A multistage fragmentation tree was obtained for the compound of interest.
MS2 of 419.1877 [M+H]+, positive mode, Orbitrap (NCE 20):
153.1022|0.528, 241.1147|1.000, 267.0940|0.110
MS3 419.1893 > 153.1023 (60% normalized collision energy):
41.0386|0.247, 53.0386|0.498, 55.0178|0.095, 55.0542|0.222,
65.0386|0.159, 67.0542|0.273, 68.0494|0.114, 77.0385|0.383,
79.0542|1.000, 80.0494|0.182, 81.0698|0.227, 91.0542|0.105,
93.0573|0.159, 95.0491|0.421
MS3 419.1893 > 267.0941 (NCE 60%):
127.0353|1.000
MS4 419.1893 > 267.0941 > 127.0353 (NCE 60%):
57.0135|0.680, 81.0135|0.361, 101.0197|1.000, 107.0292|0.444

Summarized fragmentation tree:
C21H25F2N4O3+ -(C13H12F2N2O2)-> C8H13N2O+
C21H25F2N4O3+ -(C8H12N2O)-> C13H13F2N2O2+ -(C6H8N2O2)-> C7H5F2+
1. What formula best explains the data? C21H24F2N4O3
2. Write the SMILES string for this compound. O=C(NCc1noc2c1CCCC2)NC1CCCN(Cc2ccc(F)cc2F)C1=O
